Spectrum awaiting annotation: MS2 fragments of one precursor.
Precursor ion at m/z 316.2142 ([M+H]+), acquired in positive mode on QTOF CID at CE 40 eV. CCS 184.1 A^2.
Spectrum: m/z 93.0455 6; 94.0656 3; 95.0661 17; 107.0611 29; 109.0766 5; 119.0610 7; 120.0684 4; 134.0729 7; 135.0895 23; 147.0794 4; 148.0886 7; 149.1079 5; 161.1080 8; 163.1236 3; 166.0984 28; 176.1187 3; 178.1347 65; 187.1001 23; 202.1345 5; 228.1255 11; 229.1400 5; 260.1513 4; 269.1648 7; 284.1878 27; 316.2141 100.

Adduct [M+H]+ -> M = 316.2142 - 1.0073 = 315.2069 Da
Searched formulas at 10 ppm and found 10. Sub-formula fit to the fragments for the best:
C14H26FN5O2 -0.4 ppm, 72%
C15H30N3O2P -2.0 ppm, 63%
C17H25N5O +3.2 ppm, 85%
Given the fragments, C17H25N5O is the most plausible formula (+3.2 ppm; RDBE 8).
Explaining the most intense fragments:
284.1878 C16H22N5+, loss of methanol (CH4O)
228.1255 C12H14N5+, loss of C5H12O
178.1347 C10H16N3+, loss of C7H10N2O
166.0984 C8H12N3O+, loss of C9H14N2
161.1080 C10H13N2+, loss of C7H13N3O
148.0886 C8H10N3+, loss of C9H16N2O
107.0611 C6H7N2+, loss of C11H19N3O
It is 4-[3,3-dimethyl-4-(1-methyl-1H-pyrazol-4-yl)pyrrolidin-1-yl]-2-(methoxymethyl)-6-methylpyrimidine, C17H25N5O; SMILES string COCc1nc(C)cc(N2CC(c3cnn(C)c3)C(C)(C)C2)n1.
